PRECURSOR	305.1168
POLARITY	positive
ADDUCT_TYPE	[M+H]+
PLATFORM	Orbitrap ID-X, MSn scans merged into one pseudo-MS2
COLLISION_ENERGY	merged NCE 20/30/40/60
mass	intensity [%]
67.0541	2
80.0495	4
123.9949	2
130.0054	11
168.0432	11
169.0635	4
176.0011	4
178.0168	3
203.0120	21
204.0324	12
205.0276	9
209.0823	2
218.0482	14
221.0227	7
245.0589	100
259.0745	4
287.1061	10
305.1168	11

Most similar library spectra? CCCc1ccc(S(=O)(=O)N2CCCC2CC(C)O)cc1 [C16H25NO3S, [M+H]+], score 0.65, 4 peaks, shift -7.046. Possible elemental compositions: C7H19Cl2FN8 (+0.5 ppm), C18H18F2S (-0.7 ppm), C15H17ClN4O (+1.4 ppm), C11H22ClFO6 (+2.1 ppm), C7H15F3N6O4 (-3.8 ppm); 25 CHNOPSFCl formulas within 5 ppm. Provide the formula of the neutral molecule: C15H17ClN4O. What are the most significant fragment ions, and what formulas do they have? 245.0589 C12H10ClN4+; 218.0482 C11H9ClN3+; 203.0120 C9H4ClN4+. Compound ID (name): 7-chloro-2-[2-(2-hydroxypropyl)pyrrolidin-1-yl]imidazo[1,2-a]pyridine-3-carbonitrile. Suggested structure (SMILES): C1(CC(C)O)CCCN1c1nc2cc(Cl)ccn2c1C#N.
